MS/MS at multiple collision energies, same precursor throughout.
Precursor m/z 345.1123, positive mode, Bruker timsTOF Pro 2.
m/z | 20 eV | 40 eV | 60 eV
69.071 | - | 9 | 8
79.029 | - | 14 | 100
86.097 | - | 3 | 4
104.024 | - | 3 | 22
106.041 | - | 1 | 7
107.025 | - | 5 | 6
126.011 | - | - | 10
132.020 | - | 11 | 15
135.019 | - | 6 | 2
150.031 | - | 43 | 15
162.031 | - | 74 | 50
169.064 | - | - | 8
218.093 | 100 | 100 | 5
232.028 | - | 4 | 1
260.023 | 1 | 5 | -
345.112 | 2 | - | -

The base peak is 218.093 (C11H12N3O2+) when the collision energy is low and 79.029 (C4H3N2+) when it is high.
Adduct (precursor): [M+H]+
Major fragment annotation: 218.093 C11H12N3O2+; 162.031 C7H4N3O2+; 150.031 C6H4N3O2+; 132.020 C6H2N3O+; 104.024 C5H2N3+; 79.029 C4H3N2+
What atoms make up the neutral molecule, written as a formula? C17H17ClN4O2
Elucidated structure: CC1CCN(C(=O)c2nccnc2C(=O)Nc2ccc(Cl)cc2)C1
